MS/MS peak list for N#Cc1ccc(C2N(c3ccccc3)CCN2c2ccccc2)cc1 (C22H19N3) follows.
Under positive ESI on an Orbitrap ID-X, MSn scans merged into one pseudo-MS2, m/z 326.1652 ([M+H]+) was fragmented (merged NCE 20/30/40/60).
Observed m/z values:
51.0228:23 65.0384:6 77.0384:28[C6H5+] 78.0462:3[C6H6+] 91.0541:18[C7H7+] 92.0492:3[C6H6N+] 93.0571:3[C6H7N+] 95.0489:15 103.0539:8[C8H7+] 104.0492:6[C7H6N+] 105.0444:5 117.0572:3[C8H7N+] 118.0649:27[C8H8N+] 120.0805:100[C8H10N+] 207.0916:16[C14H11N2+]
